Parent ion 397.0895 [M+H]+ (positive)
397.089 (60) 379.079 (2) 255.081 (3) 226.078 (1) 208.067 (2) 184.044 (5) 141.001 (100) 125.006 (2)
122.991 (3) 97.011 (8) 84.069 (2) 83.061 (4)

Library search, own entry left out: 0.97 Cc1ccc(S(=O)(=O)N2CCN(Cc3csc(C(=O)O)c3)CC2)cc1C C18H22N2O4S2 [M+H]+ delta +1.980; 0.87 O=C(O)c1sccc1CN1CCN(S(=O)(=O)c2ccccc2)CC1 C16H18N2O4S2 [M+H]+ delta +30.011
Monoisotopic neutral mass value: 396.0814
Candidate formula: C17H20N2O5S2
Peak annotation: 184.044 C8H10NO2S+, 141.001 C6H5O2S+, 97.011 C5H5S+
Loss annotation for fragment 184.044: C9H11NO3S
Structure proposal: COc1ccc(S(=O)(=O)N2CCN(Cc3csc(C(=O)O)c3)CC2)cc1
MS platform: Bruker timsTOF Pro 2
Energy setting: stepped 20/40/60 eV
Collision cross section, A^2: 192.7
